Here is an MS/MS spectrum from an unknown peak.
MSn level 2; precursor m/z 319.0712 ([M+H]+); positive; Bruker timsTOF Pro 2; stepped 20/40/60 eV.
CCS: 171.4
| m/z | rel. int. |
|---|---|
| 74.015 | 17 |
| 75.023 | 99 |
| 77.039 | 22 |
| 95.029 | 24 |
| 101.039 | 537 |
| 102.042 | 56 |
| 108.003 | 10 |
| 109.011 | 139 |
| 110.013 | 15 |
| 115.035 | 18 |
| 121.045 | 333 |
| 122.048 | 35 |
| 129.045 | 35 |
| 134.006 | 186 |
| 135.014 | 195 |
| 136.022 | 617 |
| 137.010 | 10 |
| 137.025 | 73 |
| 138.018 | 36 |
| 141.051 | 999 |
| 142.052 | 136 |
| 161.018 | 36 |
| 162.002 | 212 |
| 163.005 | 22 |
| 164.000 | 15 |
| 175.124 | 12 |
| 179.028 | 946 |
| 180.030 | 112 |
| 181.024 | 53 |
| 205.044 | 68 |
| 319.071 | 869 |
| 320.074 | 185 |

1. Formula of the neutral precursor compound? C16H12F2N2OS
2. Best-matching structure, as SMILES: s1cnc2ccc(C(=O)NC(C)c3c(F)cccc3F)cc12
3. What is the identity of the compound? N-[1-(2,6-difluorophenyl)ethyl]-1,3-benzothiazole-6-carboxamide
